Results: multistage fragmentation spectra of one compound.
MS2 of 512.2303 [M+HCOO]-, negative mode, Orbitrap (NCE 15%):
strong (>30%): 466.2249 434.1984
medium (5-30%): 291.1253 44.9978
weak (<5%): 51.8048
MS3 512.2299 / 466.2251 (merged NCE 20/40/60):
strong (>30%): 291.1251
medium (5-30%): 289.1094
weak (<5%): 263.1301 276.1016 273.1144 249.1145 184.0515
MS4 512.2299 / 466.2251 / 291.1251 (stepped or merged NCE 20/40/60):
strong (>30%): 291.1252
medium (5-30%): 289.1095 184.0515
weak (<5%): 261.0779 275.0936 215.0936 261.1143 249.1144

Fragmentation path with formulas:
C29H30N5O4-, minus CH2O2 gives C28H28N5O2-, minus C11H13NO gives C17H15N4O-
formula	C28H29N5O2
name	N-[2-(1H-INDOL-3-YL)ETHYL]-3-{6-METHOXY-3,4-DIMETHYL-1-PHENYL-1H-PYRAZOLO[3,4-B]PYRIDIN-5-YL}PROPANAMIDE
smiles	COc1nc2c(c(C)nn2-c2ccccc2)c(C)c1CCC(=O)NCCc1c[nH]c2ccccc12
